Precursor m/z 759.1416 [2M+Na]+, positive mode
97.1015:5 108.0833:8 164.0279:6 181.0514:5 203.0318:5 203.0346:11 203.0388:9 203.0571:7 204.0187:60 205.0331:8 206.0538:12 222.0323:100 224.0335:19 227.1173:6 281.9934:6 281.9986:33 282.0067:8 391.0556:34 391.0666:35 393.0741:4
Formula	C15H14F2N4O3S
Smiles	O=C(CSc1nncn1C1CC1)NC(=O)c1ccc(OC(F)F)cc1
Instrument	Bruker timsTOF Pro 2
Collision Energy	60 eV
Ccs	274.5
